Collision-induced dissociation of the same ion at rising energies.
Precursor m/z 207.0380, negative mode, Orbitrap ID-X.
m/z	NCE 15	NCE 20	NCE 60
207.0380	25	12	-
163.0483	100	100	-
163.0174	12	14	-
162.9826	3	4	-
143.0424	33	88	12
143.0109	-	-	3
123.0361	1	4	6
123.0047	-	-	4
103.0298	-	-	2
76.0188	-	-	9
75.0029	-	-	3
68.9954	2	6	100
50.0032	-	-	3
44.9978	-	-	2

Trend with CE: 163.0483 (C6H6F3N2-) dominant early, 68.9954 (CF3-) dominant late.
Adduct: [M-H]-
Fragments: 163.0483 C6H6F3N2-; 143.0424 C6H5F2N2-; 68.9954 CF3-
Formula: C7H7F3N2O2
Smiles: Cc1cc(C(F)(F)F)nn1CC(=O)O
